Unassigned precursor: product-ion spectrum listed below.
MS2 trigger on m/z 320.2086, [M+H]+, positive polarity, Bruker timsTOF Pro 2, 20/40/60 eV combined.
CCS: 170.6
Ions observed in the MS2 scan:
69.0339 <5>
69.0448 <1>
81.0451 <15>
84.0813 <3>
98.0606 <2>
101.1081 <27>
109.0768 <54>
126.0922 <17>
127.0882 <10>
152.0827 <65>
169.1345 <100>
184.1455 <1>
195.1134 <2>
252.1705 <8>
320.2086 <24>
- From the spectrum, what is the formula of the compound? C16H25N5O2
- Translate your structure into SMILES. C1CN(C(=O)C2CC2)CCCN1C(=O)NCCCn1cccn1
